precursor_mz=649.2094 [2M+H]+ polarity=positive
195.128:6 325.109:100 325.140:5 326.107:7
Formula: C12H16N6O3S
Instrument: Bruker timsTOF Pro 2
Collision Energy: 40 eV
Ccs: 224.5
